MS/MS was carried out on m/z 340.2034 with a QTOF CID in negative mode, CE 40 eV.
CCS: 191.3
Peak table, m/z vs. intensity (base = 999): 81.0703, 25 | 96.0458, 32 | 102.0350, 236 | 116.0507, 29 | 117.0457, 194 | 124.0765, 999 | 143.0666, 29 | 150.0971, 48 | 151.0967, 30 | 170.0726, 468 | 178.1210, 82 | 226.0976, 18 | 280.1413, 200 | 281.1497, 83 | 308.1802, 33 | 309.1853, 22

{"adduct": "[M-H]-", "candidate_formulas": "C20H27N3O2 (+1.0 ppm), C15H30F3N3S (-1.7 ppm), C14H33Cl2N5 (-1.8 ppm), C15H25F2N7 (-9.6 ppm); 28 CHNOPSFCl formulas within 10 ppm", "formula": "C20H27N3O2", "fragments": "170.0726 C10H8N3-; 124.0765 C7H10NO-; 117.0457 C7H5N2-; 102.0350 C7H4N-; 96.0458 C5H6NO-", "smiles": "COCCC1(C(=O)NC2CCN(c3ccc(C#N)cc3)CC2)CCC1"}
